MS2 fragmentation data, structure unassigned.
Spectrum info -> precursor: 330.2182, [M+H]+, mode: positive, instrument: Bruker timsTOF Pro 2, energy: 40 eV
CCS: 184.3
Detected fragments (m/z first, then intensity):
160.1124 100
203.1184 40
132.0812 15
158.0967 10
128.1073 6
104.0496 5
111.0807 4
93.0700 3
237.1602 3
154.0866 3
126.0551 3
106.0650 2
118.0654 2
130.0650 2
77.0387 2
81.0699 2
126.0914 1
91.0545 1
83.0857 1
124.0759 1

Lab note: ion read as [M+H]+, so M = 330.2182 - 1.0073 = 329.2109 Da.
Filtering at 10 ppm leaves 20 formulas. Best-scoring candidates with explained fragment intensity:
C10H29FN7O2P +1.5 ppm, 78%
C19H27N3O2 +1.8 ppm, 99%
C9H25F2N9O2 +3.0 ppm, 78%
Fragment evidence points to C19H27N3O2; deviation +1.8 ppm, 8 rings plus double bonds.
The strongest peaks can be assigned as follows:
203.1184 C12H15N2O+, loss of C7H13NO
160.1124 C11H14N+, loss of C8H14N2O2
158.0967 C11H12N+, loss of C8H16N2O2
132.0812 C9H10N+, loss of C10H18N2O2
128.1073 C7H14NO+, loss of C12H14N2O
111.0807 C7H11O+, loss of C12H17N3O
104.0496 C7H6N+, loss of C12H22N2O2
Structural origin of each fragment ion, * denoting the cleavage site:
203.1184 *C(=O)NC1CCCN(c2ccccc2)C1
160.1124 *C1CCCN(c2ccccc2)C1
158.0967 *C1CCCN(c2ccccc2)C1
128.1073 *N1CCC2(CCOC2)C1
Pretty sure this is O=C(NC1CCCN(c2ccccc2)C1)N1CCC2(CCOC2)C1 - formula checks out as C19H27N3O2.
